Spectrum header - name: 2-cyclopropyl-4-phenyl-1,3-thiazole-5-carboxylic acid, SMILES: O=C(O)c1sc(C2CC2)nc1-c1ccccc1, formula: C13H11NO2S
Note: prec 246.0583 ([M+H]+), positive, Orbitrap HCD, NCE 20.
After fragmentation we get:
       idx    Ion m/z  Intensity        ion
-------------------------------------------
         1   133.0107         22
         2   200.0526         22  C12H10NS+
         3   228.0475        295 C13H10NOS+
         4   246.0579       1000 C13H12NO2S+
